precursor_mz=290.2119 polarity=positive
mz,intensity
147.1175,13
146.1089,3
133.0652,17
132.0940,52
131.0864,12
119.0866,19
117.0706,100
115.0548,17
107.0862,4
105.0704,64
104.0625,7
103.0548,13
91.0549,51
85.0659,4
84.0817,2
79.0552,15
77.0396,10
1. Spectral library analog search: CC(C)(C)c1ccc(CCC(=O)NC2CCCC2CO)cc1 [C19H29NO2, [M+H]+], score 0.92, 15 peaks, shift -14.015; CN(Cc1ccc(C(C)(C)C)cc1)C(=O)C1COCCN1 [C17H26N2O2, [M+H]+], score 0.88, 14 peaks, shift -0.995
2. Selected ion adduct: [M+H]+
3. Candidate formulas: C11H27N7S (-0.8 ppm), C18H27NO2 (+1.5 ppm), C13H28ClN5 (+4.5 ppm); 6 CHNOPSFCl formulas within 10 ppm
4. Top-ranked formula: C18H27NO2
5. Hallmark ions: 91.0549 = benzyl/tropylium; 77.0396 = phenyl
6. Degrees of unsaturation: 6
7. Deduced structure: CC1(NC(=O)CCc2ccc(C(C)(C)C)cc2)CCOC1
8. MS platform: Bruker timsTOF Pro 2
9. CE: 60 eV
10. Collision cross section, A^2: 169.7
